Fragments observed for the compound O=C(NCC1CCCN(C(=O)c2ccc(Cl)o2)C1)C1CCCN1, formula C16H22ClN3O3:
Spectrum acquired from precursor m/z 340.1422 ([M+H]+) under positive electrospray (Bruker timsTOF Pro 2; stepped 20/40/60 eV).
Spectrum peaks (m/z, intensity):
intense, >30%: m/z 243.0902 [C11H16ClN2O2+],340.1428 [C16H23ClN3O3+]
moderate, 5-30%: m/z 70.0660 [C4H8N+],128.9747 [C5H2ClO2+],226.0635 [C11H13ClNO2+]
faint, <5%: m/z 124.0768 [C7H10NO+],141.1032 [C7H13N2O+],172.0171 [C7H7ClNO2+]
